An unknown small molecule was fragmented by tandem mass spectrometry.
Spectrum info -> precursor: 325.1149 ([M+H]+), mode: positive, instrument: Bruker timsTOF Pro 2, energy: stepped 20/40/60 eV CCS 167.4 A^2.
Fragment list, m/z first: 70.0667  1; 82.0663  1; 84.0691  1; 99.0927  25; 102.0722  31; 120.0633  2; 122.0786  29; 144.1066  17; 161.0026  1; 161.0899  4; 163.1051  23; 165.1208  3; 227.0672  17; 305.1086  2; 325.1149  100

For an [M+H]+ ion, the uncharged species has mass 325.1149 - 1.0073 = 324.1076 Da.
Formula: C11H18F2N4O3S, +2.6 ppm, RDBE 4 (one of 61 candidates at 10 ppm).
Proposed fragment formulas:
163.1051 C7H13F2N2+, loss of C4H6N2O3S
144.1066 C7H13FN2+, loss of C4H6FN2O3S
122.0786 C5H10F2N+, loss of C6H9N3O3S
102.0722 C5H9FN+, loss of C6H10FN3O3S
99.0927 C5H11N2+, loss of C6H8F2N2O3S
The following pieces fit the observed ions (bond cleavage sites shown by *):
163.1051 *N1CCN(CC(C)(F)F)CC1
99.0927 *CN1CCN(*)CC1
Solution: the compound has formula C11H18F2N4O3S and SMILES Cc1onc(N)c1S(=O)(=O)N1CCN(CC(C)(F)F)CC1.
